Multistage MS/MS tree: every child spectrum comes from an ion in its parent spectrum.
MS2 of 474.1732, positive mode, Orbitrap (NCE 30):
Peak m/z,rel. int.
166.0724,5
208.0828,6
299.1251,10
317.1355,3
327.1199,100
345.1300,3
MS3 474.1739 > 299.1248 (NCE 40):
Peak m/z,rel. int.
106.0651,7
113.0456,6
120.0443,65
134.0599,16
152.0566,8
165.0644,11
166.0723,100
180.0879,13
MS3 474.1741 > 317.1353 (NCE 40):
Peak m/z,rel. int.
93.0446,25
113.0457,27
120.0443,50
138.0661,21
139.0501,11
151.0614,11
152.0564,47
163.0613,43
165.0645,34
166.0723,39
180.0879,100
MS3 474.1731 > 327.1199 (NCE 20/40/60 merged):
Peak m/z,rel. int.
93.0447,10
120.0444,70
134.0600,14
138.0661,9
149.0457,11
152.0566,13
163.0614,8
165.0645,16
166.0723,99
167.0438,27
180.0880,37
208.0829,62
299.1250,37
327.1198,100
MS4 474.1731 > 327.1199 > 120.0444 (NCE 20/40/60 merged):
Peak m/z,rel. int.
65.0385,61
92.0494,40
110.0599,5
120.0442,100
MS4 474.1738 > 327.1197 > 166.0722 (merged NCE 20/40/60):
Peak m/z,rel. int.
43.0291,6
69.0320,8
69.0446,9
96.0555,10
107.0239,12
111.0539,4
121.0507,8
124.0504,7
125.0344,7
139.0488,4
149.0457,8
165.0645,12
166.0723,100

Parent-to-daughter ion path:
C20H24N7O7+ -(C6H9NO5)-> C14H15N6O2+
C20H24N7O7+ -(C5H9NO4)-> C15H15N6O3+ -(C8H9N5O2)-> C7H6NO+
C20H24N7O7+ -(C5H9NO4)-> C15H15N6O3+ -(C9H7NO2)-> C6H8N5O+
Adduct: [M+H]+
Formula: C20H23N7O7
Class: Pteridines and derivatives / Pterins and derivatives
Smiles: Nc1nc(=O)c2c([nH]1)NCC(CNc1ccc(C(=O)NC(CCC(=O)O)C(=O)O)cc1)N2C=O
Name: Calcium levofolinate
Reported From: Homo sapiens
